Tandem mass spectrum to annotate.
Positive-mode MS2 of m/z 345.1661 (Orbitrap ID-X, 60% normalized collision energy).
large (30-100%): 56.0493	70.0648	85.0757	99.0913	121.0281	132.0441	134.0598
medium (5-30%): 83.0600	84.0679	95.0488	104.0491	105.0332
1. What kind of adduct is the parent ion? [M+H]+
2. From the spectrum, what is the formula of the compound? C16H20N6O3
3. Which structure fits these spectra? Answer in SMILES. CCNC(=O)N1CCN(C(=O)Cn2nnc3ccccc3c2=O)CC1
